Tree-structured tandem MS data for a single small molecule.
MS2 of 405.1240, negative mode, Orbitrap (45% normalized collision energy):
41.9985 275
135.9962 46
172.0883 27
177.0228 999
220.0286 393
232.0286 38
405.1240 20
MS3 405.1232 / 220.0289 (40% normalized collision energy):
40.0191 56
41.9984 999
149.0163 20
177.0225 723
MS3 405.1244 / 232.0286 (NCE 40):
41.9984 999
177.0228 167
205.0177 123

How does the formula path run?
C21H18ClN6O-, minus C11H11N3 gives C10H7ClN3O-
C21H18ClN6O-, minus C10H11N3 gives C11H7ClN3O-
{"adduct": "[M-H]-", "formula": "C21H19ClN6O", "smiles": "O=C(c1cc(-c2ccc(Cl)cc2)n[nH]1)N1CCCC(c2nnc3ccccn23)C1"}
